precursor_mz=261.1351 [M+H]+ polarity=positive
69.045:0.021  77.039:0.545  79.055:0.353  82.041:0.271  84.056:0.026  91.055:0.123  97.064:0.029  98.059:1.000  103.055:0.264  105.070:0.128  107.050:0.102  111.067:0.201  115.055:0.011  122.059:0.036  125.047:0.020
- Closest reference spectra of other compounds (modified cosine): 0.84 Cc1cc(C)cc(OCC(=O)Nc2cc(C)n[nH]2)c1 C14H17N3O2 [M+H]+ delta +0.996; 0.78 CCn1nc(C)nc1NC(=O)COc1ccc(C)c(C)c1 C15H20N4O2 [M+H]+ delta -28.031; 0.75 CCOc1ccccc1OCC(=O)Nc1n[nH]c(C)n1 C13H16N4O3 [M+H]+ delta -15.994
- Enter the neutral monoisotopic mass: 260.1273
- Formula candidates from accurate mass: C13H16N4O2 (+1.9 ppm), C8H17ClN8 (+5.2 ppm), C8H16F4N4O (+6.9 ppm); 11 CHNOPSFCl formulas within 10 ppm
- Give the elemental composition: C13H16N4O2
- Peak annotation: 111.067 C4H7N4+; 107.050 C7H7O+; 105.070 C8H9+; 103.055 C8H7+; 91.055 C7H7+; 82.041 C3H4N3+; 79.055 C6H7+; 77.039 C6H5+
- how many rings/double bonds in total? 8
- Annotation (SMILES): [nH]1nc(NC(=O)COc2ccc(CC)cc2)nc1C
- MS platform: Bruker timsTOF Pro 2
- Collision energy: 60 eV
- Collision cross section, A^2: 170.1
